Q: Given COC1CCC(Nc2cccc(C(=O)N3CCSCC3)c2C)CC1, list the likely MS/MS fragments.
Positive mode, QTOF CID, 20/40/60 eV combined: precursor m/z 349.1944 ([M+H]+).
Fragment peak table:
30-100%: 106.0658 [C7H8N+] / 134.0608 [C8H8NO+] / 237.1065 [C12H17N2OS+] / 246.1502 [C15H20NO2+] / 349.1952 [C19H29N2O2S+]. 5-30%: 77.0388 [C6H5+] / 79.0547 [C6H7+] / 81.0706 [C6H9+] / 214.1236 [C14H16NO+] / 317.1691 [C18H25N2OS+]. 0-5%: 186.1283 [C13H16N+].
CCS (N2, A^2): 190.8
